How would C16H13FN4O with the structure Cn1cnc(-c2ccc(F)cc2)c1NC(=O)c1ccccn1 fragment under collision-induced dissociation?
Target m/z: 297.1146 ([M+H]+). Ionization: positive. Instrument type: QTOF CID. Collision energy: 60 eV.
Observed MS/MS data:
78.035  22 / 80.051  47 / 95.030  38 <C6H4F+> / 108.038  7 / 121.033  32 / 122.041  85 / 123.024  12 / 134.041  14 / 135.049  65 / 148.044  40 / 148.057  21 / 149.060  94 / 150.036  100 / 163.068  7 <C9H8FN2+> / 175.055  9 / 176.039  73 / 190.053  6 / 191.062  29 / 203.050  28 / 218.073  41 <C11H9FN3O+>
CCS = 169.2
